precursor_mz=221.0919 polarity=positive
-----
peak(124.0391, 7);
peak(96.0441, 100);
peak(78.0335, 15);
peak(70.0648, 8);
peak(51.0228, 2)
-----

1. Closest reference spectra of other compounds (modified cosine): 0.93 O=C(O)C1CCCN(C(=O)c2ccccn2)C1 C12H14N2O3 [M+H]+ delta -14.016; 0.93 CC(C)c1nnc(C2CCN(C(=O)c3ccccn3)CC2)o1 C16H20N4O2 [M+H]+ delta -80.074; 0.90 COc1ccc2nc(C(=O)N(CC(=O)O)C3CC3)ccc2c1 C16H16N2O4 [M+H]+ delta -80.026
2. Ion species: [M+H]+
3. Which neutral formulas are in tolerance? C9H14F2N2S (+0.2 ppm), C11H12N2O3 (-0.8 ppm), C6H13ClN6O (+3.1 ppm)
4. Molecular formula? C11H12N2O3
5. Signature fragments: 70.0648 = pyrrolinium (proline/pyrrolidine immonium)
6. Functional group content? carboxylic acid; amide; pyridine; pyrrolidine
7. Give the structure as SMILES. O=C(O)C1CCCN1C(=O)c1ccccn1
8. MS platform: Orbitrap ID-X
9. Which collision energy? 60% (normalized)
